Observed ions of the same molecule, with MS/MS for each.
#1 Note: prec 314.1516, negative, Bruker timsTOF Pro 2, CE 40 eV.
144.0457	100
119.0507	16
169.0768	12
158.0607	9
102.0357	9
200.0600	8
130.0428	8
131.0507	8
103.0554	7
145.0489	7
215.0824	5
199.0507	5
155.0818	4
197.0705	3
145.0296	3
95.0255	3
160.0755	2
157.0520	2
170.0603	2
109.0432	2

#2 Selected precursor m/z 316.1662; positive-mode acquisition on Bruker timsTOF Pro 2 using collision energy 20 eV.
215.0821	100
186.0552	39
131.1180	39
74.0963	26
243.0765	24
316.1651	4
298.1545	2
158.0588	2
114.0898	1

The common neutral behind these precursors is 315.1589 from 314.1516 as [M-H]-; 315.1589 from 316.1662 as [M+H]+.
Formula: C17H21N3O3
Fragments: from the [M-H]- precursor, 215.0824 C12H11N2O2-; 200.0600 C11H8N2O2-; 169.0768 C11H9N2-; 158.0607 C10H8NO-; 144.0457 C9H6NO-
Smiles: CC(C)CNC(=O)CNC(=O)Cc1cc(-c2ccccc2)on1
